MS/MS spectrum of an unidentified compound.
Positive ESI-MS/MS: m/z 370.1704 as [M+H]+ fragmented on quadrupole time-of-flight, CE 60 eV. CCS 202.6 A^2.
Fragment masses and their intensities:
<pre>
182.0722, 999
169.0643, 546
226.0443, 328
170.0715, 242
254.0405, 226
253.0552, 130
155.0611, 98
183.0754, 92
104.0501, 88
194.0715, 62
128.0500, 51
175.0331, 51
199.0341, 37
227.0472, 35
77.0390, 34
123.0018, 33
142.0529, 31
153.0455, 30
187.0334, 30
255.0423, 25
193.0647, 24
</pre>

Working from [M+H]+: M = 370.1704 - 1.0073 = 369.1631 Da.
Taking C19H23N5OS from the 64 candidates at 10 ppm (+2.1 ppm error, RDBE 11).
How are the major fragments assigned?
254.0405 C13H8N3OS+, loss of C6H16N2
253.0552 C13H9N4S+, loss of C6H15NO
226.0443 C12H8N3S+, loss of C7H16N2O
175.0331 C9H7N2S+, loss of C10H17N3O
128.0500 C9H6N+, loss of C10H18N4OS
Suggested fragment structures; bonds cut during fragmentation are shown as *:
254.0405 *C(=O)c1csc(-c2cnn(-c3ccccc3)c2)n1
226.0443 *c1csc(-c2cnn(-c3ccccc3)c2)n1
The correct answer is N-(1-aminohexan-2-yl)-2-(1-phenyl-1H-pyrazol-4-yl)-1,3-thiazole-4-carboxamide, C19H23N5OS, SMILES CCCCC(CN)NC(=O)c1csc(-c2cnn(-c3ccccc3)c2)n1.
